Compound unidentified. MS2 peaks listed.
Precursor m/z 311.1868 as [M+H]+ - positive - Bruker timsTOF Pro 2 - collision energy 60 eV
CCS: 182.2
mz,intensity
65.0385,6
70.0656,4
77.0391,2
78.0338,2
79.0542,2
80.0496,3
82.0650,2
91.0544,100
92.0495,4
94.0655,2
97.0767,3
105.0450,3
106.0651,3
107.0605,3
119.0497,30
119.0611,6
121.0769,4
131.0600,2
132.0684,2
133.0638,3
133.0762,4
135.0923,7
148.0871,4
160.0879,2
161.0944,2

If [M+H]+ is correct, the neutral compound is 311.1868 - 1.0073 = 310.1795 Da.
Neutral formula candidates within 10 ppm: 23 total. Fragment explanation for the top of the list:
C18H22N4O +0.5 ppm, 100%
C15H23FN4O2 -3.2 ppm, 100%
C16H27N2O2P -4.8 ppm, 99%
Coverage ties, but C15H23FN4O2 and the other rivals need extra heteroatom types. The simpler C18H22N4O is right (+0.5 ppm; RDBE 10).
Taking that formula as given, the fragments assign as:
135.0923 C8H11N2+, loss of C10H12N2O
119.0611 C7H7N2+, loss of C11H16N2O
119.0497 C8H7O+, loss of C10H16N4
91.0544 C7H7+, loss of C11H16N4O
65.0385 C5H5+, loss of C13H18N4O
These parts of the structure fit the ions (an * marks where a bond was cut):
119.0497 *C(=O)c1cccc(C)c1
91.0544 *c1cccc(C)c1
Top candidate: 3-methyl-N-[5-(4-methylpiperazin-1-yl)pyridin-2-yl]benzamide, C18H22N4O, SMILES c1cc(N2CCN(C)CC2)cnc1NC(=O)c1cccc(C)c1
